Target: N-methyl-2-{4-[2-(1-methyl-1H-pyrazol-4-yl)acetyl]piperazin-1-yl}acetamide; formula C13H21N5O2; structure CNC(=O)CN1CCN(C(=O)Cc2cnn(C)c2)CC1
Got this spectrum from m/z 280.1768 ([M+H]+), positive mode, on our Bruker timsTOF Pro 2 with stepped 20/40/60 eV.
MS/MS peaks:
70.0661 2 C4H8N+
84.0690 2 C4H8N2+
95.0611 59 C5H7N2+
99.0925 59 C5H11N2+
123.0562 3 C6H7N2O+
158.1293 100 C7H16N3O+
166.0983 5 C8H12N3O+
192.1135 3 C10H14N3O+
221.1402 38 C11H17N4O+
280.1775 29 C13H22N5O2+
CCS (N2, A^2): 167.2
